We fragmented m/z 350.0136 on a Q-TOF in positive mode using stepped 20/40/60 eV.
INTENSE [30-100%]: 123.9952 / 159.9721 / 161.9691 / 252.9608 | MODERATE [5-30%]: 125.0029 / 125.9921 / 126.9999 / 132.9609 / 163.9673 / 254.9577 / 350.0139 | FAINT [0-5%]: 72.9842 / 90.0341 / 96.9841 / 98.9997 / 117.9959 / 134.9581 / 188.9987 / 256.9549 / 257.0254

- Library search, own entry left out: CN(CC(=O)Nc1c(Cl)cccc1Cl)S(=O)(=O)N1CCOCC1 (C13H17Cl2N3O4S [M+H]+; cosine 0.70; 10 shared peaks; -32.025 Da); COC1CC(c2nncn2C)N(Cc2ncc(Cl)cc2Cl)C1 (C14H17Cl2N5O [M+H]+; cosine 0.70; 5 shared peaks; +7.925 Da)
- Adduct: [M+H]+
- Which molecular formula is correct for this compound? C12H13Cl2N3O3S
- Fragment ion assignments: 252.9608 C7H7Cl2N2O2S+, 159.9721 C6H4Cl2N+, 123.9952 C6H3ClN+, 117.9959 C3H4NO2S+
- Connectivity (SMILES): Cc1noc(C)c1S(=O)(=O)N(C)Cc1ncc(Cl)cc1Cl
- So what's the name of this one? N-[(3,5-dichloropyridin-2-yl)methyl]-N,3,5-trimethyl-1,2-oxazole-4-sulfonamide
